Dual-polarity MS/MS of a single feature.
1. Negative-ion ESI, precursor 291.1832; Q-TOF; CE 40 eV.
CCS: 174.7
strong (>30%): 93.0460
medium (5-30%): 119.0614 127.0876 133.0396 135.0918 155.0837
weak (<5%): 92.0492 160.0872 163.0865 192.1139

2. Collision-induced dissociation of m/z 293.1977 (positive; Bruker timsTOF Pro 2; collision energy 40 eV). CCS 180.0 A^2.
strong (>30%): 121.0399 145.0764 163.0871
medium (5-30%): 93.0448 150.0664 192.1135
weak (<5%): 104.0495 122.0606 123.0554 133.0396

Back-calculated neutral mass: 292.1905 from 291.1832 as [M-H]-; 292.1904 from 293.1977 as [M+H]+.
FORMULA: C15H24N4O2
FRAGMENTS: from the [M-H]- precursor, 155.0837 C7H11N2O2-; 135.0918 C8H11N2-; 133.0396 C7H5N2O-; 127.0876 C6H11N2O-; 93.0460 C5H5N2-
SMILES: n1cccc(C(=O)NCC(=O)NCC(C)C)c1NC(C)C
